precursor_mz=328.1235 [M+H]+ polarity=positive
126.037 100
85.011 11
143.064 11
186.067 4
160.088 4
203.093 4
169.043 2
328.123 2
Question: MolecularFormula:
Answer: C16H17N5OS
Question: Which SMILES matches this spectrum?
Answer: Cc1nc(C(C)NC(=O)Nc2cnn(-c3ccccc3)c2)cs1
Question: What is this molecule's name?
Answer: 1-[1-(2-methyl-1,3-thiazol-4-yl)ethyl]-3-(1-phenyl-1H-pyrazol-4-yl)urea
Question: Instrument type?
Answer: Bruker timsTOF Pro 2
Question: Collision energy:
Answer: stepped 20/40/60 eV
Question: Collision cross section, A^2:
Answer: 182.6
